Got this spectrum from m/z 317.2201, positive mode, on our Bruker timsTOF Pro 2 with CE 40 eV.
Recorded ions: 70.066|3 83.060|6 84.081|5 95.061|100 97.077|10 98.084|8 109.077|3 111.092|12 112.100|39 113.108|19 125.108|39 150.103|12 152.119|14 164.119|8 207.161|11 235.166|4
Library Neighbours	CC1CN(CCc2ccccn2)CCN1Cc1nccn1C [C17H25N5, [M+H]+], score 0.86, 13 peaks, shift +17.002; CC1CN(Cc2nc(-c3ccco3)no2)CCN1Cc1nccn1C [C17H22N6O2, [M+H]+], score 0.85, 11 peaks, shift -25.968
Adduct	[M+H]+
Candidate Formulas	C15H24N8 (+1.4 ppm), C14H29ClN6 (-4.4 ppm), C9H26F2N8O2 (-5.9 ppm), C19H28N2O2 (-7.1 ppm), C15H29FN4S (+9.9 ppm); 10 CHNOPSFCl formulas within 10 ppm
Formula	C15H24N8
Groups	tertiary amine; piperazine; imidazole
Smiles	C1CC1n1nnnc1CN1CCN(Cc2nccn2C)C(C)C1
